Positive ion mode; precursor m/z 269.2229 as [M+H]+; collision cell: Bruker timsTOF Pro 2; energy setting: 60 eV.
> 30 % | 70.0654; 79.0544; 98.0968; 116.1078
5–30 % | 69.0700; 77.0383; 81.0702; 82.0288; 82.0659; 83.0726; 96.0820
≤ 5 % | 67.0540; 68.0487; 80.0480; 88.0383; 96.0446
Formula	C15H28N2O2
Groups	alcohol; urea; piperidine; long alkyl chain
Smiles	O=C(NC1CCCCCCC1)N1CCCC(CO)C1
